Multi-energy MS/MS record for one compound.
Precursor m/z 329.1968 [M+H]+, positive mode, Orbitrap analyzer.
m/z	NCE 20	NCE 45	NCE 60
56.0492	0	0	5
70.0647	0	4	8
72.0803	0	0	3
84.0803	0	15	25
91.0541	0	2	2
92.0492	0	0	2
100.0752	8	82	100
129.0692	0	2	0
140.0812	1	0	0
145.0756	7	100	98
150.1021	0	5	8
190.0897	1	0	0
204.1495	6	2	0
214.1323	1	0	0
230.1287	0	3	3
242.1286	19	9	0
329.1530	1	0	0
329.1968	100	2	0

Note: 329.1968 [C18H25N4O2+] is the top peak at low CE, replaced by 100.0752 [C5H10NO+] once the energy is high.
1. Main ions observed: 242.1286 C14H16N3O+; 145.0756 C9H9N2+; 100.0752 C5H10NO+; 84.0803 C5H10N+
2. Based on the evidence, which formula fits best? C18H24N4O2
3. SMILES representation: O=C(Cn1c(CN2CCOCC2)nc2ccccc21)N1CCCC1
